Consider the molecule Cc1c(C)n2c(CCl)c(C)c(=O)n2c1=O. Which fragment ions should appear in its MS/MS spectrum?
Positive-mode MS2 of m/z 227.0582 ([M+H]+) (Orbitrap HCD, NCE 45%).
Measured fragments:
53.0385 [999] 149.0711 [331] [C8H9N2O+] 86.9995 [312] 81.0333 [262] 163.0869 [218] [C9H11N2O+]
192.0899 [166] [C10H12N2O2+] 164.0948 [166] [C9H12N2O+] 111.0552 [157] 191.0819 [141] [C10H11N2O2+] 227.0592 [139] [C10H12ClN2O2+]
147.0322 [136] 175.0871 [128] [C10H11N2O+]
